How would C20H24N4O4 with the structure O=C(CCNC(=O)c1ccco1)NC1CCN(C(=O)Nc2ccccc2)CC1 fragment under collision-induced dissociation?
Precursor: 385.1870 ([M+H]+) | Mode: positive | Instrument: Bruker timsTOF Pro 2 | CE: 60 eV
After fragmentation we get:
95.013 / 999 (C5H3O2+);
84.080 / 182 (C5H10N+);
112.040 / 169 (C5H6NO2+);
127.087 / 137 (C6H11N2O+);
124.040 / 79 (C6H6NO2+)
